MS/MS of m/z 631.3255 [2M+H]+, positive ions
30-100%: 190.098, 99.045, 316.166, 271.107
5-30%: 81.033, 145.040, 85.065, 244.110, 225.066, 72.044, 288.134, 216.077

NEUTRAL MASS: 315.1583
FORMULA: C17H21N3O3
GROUPS: amide; benzene ring
SMILES: CCOC1CC(c2nc(-c3cccc(C(=O)N(C)C)c3)no2)C1
INSTRUMENT: Bruker timsTOF Pro 2
COLLISION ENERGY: 60 eV
CCS: 252.8
